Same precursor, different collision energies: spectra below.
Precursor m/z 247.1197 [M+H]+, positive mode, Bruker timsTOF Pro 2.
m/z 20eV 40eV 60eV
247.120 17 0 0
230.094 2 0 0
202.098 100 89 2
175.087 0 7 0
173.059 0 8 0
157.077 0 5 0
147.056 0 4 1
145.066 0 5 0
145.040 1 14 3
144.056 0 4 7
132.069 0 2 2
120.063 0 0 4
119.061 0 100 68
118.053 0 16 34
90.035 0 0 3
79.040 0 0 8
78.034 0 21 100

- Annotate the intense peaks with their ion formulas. 202.098 C11H12N3O+, 145.040 C8H5N2O+, 119.061 C7H7N2+, 118.053 C7H6N2+
- Molecular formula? C12H14N4O2
- Predicted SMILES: CCC(NC(=O)c1cnc2ccccn12)C(N)=O
